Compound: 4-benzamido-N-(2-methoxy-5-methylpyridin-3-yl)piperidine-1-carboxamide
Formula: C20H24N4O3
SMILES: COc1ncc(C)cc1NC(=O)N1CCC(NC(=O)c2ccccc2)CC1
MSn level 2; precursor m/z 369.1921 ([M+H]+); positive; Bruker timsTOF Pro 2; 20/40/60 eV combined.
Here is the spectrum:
(77.039,128)
(84.081,46)
(105.034,882)
(122.061,37)
(150.043,207)
(165.067,269)
(188.108,24)
(205.134,45)
(231.113,999)
(369.194,82)
Collision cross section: 190.6
